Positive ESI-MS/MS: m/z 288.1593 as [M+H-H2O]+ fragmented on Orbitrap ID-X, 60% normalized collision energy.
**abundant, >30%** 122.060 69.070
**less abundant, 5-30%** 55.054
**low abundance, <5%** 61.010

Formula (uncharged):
C17H23NO4
What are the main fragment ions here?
122.060 C7H8NO+, 69.070 C5H9+, 55.054 C4H7+
Structural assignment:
COc1ccc(NC(=O)C2CCC(C)(C(=O)O)C2(C)C)cc1
Which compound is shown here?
3-[(4-Methoxyanilino)carbonyl]-1,2,2-trimethylcyclopentanecarboxylic acid
